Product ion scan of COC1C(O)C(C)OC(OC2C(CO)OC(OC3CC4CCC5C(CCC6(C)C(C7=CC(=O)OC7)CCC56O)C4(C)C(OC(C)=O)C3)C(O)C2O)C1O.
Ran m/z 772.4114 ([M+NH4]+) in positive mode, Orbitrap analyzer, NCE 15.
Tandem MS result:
# tall
355.2266 [C23H31O3+]; 373.2371 [C23H33O4+]; 433.2581 [C25H37O6+]
# medium
143.0702 [C7H11O3+]; 161.0807 [C7H13O4+]; 337.2158 [C23H29O2+]
# short
87.0438 [C4H7O2+]; 129.0544 [C6H9O3+]; 415.2480 [C25H35O5+]
